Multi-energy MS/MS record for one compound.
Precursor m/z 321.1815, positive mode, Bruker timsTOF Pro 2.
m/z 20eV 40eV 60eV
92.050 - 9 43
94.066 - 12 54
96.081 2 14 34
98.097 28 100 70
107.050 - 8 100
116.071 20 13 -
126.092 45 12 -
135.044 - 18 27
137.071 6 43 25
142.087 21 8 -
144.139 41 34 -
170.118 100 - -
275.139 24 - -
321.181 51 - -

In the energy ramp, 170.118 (C9H16NO2+) starts as the base peak and 107.050 (C7H7O+) ends as it.
Adduct: [M+H]+
Fragments: 275.139 C15H19N2O3+; 170.118 C9H16NO2+; 144.139 C8H18NO+; 142.087 C7H12NO2+; 137.071 C7H9N2O+; 135.044 C8H7O2+; 126.092 C7H12NO+; 107.050 C7H7O+
Formula: C17H24N2O4
Smiles: C1(COCC)CCCN(C(=O)NCc2ccc(C(=O)O)cc2)C1
